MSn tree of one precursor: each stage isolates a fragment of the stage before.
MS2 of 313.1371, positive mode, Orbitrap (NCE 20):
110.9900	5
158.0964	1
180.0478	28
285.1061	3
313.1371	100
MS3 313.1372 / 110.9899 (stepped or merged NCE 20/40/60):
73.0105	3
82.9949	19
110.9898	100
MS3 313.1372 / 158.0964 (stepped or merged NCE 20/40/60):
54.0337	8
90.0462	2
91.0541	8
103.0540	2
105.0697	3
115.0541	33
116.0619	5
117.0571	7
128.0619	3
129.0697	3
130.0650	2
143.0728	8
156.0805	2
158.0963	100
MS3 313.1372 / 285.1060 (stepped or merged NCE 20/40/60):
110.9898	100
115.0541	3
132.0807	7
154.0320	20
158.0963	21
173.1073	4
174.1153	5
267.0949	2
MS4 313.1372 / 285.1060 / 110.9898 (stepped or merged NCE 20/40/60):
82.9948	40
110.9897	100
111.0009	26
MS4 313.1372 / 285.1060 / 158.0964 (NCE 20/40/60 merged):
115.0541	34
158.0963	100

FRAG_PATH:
C18H21N2OS+, minus C13H18N2 gives C5H3OS+
C18H21N2OS+, minus C7H9NOS gives C11H12N+
C18H21N2OS+, minus C2H4 gives C16H17N2OS+, minus C11H14N2 gives C5H3OS+
C18H21N2OS+, minus C2H4 gives C16H17N2OS+, minus C5H5NOS gives C11H12N+
Which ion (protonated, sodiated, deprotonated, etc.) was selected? [M+H]+
Candidate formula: C18H20N2OS
What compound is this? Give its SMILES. O=C(c1ccsc1)N1CCC(N2CCc3ccccc3C2)C1
